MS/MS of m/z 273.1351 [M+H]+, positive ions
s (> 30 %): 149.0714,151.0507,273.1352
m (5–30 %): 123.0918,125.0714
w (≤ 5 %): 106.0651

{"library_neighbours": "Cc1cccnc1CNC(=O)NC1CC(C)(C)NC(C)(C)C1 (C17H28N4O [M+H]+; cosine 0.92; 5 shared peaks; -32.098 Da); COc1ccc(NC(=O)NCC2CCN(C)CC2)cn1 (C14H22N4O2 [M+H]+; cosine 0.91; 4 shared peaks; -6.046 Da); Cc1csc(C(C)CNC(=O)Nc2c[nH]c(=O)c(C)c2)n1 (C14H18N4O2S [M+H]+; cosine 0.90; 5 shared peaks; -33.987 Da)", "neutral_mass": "272.1273", "formula": "C14H16N4O2", "rdbe": "9", "smiles": "O(C)c1ccc(NC(=O)NCc2ccc(C)nc2)cn1", "instrument": "Bruker timsTOF Pro 2", "collision_energy": "20 eV", "ccs": "170.7"}
